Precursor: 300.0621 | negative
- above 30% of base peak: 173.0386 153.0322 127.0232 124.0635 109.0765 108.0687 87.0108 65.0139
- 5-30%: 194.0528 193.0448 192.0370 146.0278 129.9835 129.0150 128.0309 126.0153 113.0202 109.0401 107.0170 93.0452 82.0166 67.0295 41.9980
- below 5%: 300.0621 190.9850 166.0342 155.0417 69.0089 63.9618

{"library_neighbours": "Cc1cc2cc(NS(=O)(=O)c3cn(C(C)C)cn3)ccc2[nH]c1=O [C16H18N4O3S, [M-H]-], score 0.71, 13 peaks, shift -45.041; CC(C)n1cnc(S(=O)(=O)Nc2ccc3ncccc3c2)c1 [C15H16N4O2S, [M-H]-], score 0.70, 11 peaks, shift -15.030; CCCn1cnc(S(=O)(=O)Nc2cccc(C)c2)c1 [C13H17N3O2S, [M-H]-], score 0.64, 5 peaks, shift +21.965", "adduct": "[M-H]-", "formula": "C12H13F2N3O2S", "smiles": "CC(C)n1cnc(S(=O)(=O)Nc2ccc(F)c(F)c2)c1", "instrument": "Orbitrap ID-X", "collision_energy": "NCE 60"}
